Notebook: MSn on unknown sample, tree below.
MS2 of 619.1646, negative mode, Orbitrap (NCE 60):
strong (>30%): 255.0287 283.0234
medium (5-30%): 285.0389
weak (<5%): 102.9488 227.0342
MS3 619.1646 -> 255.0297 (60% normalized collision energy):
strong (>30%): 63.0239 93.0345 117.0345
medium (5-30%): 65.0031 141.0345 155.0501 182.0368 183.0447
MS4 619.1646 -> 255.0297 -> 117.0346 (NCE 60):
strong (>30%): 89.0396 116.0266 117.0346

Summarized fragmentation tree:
C29H31O15- -(C15H24O10)-> C14H7O5-
Q: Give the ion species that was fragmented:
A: [M-H]-
Q: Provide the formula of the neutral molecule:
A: C29H32O15
Q: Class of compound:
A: Phenylpropanoids and polyketides > Flavonoids > Flavonoid glycosides
Q: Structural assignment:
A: c1(OC2OC(C)C(O)C(OC(C)=O)C2O)c(-c2ccc(O)cc2)oc2cc(OC3OC(C)C(O)C(O)C3O)cc(O)c2c1=O
